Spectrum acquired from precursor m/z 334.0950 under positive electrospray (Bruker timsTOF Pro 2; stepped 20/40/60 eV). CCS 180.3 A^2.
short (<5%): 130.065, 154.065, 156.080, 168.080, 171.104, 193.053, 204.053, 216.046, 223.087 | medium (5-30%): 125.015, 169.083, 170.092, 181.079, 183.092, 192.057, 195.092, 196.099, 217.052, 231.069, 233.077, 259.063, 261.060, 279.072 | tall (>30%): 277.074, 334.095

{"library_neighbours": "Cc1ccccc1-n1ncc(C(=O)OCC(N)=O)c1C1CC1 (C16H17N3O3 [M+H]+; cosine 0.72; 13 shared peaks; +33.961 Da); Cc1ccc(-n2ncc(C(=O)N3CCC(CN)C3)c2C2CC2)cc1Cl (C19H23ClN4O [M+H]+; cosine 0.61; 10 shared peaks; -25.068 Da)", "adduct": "[M+H]+", "formula": "C16H16ClN3O3", "smiles": "Cc1ccc(-n2ncc(C(=O)OCC(N)=O)c2C2CC2)cc1Cl"}
